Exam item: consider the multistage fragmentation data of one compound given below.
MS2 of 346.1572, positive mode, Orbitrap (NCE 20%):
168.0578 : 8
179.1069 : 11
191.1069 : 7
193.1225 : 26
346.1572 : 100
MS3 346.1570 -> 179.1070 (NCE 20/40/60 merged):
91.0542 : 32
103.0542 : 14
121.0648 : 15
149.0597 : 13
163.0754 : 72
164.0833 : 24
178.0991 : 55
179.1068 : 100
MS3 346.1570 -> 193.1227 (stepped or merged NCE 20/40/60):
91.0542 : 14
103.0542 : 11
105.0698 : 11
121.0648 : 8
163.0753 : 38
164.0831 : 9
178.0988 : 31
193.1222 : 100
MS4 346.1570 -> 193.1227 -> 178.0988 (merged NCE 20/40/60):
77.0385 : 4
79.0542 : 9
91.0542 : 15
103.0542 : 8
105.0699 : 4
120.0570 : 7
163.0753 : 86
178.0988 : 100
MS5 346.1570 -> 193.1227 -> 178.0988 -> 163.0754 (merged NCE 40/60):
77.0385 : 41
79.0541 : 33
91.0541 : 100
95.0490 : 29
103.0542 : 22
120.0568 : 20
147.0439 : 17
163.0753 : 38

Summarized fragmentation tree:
C20H25ClNO2+ -(C9H10ClN)-> C11H15O2+
C20H25ClNO2+ -(C8H8ClN)-> C12H17O2+ -(CH3)-> C11H14O2+ -(CH3)-> C10H11O2+
Which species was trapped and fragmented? [M+H]+. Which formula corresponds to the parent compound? C20H24ClNO2. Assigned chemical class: Tetrahydroisoquinolines. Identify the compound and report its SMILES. COc1cc2c(cc1OC)C(C)N(CCc1ccc(Cl)cc1)CC2.
